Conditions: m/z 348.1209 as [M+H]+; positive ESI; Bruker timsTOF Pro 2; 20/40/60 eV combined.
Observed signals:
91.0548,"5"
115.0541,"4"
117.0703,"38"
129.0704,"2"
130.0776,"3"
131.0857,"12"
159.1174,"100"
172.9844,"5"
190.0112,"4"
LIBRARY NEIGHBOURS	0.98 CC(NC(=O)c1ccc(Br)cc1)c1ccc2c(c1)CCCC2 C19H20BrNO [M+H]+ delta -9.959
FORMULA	C17H21N3OS2
FRAGMENTS	159.1174 C12H15+, 131.0857 C10H11+, 117.0703 C9H9+
RDBE	9
SMILES	CC(Sc1nncs1)C(=O)NC(C)c1ccc2c(c1)CCCC2
